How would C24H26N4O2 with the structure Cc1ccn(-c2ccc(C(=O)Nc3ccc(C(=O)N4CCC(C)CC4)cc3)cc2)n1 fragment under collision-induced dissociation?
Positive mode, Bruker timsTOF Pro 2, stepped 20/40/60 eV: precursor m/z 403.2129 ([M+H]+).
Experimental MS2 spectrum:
pk 185.072 1000 C11H9N2O+
pk 304.109 509 C18H14N3O2+
pk 403.213 348 C24H27N4O2+
pk 157.077 94 C10H9N2+
pk 116.050 49 C8H6N+
pk 121.029 30
pk 130.065 23 C9H8N+
